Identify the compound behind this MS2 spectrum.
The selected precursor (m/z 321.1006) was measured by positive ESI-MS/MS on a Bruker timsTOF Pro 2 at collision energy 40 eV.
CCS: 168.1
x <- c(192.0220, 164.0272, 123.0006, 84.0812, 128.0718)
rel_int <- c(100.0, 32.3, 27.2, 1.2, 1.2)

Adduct [M+H]+ -> M = 321.1006 - 1.0073 = 320.0933 Da
Formula: C16H17ClN2O3, +1.7 ppm, RDBE 9 (one of 74 candidates at 10 ppm).
Interpreting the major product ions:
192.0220 C10H7ClNO+, loss of C6H11NO2
164.0272 C9H7ClN+, loss of C7H11NO3
Bond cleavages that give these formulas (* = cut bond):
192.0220 *C(=O)c1c(Cl)c2ccccc2n1C
164.0272 *c1c(Cl)c2ccccc2n1C
Structure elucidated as Cn1c(C(=O)N2CCCC(C(=O)O)C2)c(Cl)c2ccccc21; its formula is C16H17ClN2O3.
Can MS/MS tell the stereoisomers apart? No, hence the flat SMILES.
